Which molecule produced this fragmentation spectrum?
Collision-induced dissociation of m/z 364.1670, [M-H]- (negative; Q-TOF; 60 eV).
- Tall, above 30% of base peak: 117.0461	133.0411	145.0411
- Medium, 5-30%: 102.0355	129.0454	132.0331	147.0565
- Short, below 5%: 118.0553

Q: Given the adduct [M-H]-, what is the neutral mass? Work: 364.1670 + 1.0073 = 365.1743 Da.
55 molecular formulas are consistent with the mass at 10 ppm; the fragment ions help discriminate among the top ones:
C21H23N3O3 +0.9 ppm, 100%
C14H23N9OS -1.0 ppm, 100%
C18H24FN3O4 -2.2 ppm, 100%
C16H24ClN7O +3.3 ppm, 100%
C15H24N7O2P +3.7 ppm, 100%
Rather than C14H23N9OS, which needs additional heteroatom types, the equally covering C21H23N3O3 is selected (+0.9 ppm, RDBE 12).
Major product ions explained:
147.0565 C8H7N2O-, loss of C13H15NO2
145.0411 C8H5N2O-, loss of C13H17NO2
133.0411 C7H5N2O-, loss of C14H17NO2
132.0331 C7H4N2O-, loss of C14H18NO2
129.0454 C8H5N2-, loss of C13H17NO3
117.0461 C7H5N2-, loss of C14H17NO3
102.0355 C7H4N-, loss of C14H18N2O3
Here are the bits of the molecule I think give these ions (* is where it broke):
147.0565 *N1CC(=O)Nc2ccccc21
145.0411 *N1CC(=O)Nc2ccccc21
Candidate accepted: Cc1ccccc1CN(C)C(=O)CCC(=O)N1CC(=O)Nc2ccccc21, C21H23N3O3.
